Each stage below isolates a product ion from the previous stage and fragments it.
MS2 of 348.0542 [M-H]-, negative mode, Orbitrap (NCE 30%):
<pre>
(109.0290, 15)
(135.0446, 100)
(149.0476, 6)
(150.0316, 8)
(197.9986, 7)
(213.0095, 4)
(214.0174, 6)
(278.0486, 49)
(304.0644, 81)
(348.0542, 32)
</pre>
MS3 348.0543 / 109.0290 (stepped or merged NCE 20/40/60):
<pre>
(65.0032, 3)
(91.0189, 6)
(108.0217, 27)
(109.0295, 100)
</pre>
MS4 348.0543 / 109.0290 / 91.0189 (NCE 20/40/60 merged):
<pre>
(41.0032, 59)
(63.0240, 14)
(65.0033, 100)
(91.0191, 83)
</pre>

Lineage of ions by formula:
C16H14NO6S-, minus C10H9NO4S gives C6H5O2-, minus H2O gives C6H3O-
1. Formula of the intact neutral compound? C16H15NO6S
2. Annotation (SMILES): c12ccc(S(=O)(=O)NCc3ccc(C(=O)O)cc3)cc1OCCO2
